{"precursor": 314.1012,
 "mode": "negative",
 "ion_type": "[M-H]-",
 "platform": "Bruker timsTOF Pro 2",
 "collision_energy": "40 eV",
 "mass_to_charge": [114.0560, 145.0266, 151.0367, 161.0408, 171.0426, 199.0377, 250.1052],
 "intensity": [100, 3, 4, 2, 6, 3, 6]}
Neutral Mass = 315.1082
Precursor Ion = C15H15F3NO3-
Fragments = 250.1052 C14H14F2NO-, 171.0426 C9H6F3-, 114.0560 C5H8NO2-
Formula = C15H16F3NO3
Rdbe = 7
Groups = carboxylic acid, amide, benzene ring, pyrrolidine, trifluoromethyl
Smiles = O=C(O)C1CCCN1C(=O)CCc1ccc(C(F)(F)F)cc1
Name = (2R)-1-{3-[4-(trifluoromethyl)phenyl]propanoyl}pyrrolidine-2-carboxylic acid
